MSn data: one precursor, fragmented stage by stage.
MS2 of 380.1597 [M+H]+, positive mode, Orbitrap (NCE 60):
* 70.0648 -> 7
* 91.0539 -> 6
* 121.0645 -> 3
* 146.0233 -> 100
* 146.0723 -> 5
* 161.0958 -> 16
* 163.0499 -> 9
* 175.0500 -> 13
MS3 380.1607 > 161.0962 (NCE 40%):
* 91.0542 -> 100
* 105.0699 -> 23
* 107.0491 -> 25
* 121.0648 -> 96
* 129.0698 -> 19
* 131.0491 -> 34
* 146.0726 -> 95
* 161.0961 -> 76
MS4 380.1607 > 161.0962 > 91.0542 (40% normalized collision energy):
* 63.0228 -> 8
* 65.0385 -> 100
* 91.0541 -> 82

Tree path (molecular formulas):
C21H22N3O4+ -(C10H9N3O3)-> C11H13O+ -(C4H6O)-> C7H7+
Neutral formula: C21H21N3O4. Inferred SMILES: c1ccc2c(=O)n(CC(=O)N3CCCC3c3ccc(OC)cc3)c(=O)[nH]c2c1.
